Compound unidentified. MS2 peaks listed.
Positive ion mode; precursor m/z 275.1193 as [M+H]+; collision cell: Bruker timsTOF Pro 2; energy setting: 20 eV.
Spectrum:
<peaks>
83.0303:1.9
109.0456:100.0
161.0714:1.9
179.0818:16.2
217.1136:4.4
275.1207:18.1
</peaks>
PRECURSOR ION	C15H16FN2O2+
DIAGNOSTIC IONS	109.0456 = fluorobenzyl
FORMULA	C15H15FN2O2
RDBE	9
GROUPS	amide; alcohol; aniline nitrogen; benzene ring; aryl fluoride
SMILES	O=C(CO)Nc1cccc(NCc2ccc(F)cc2)c1
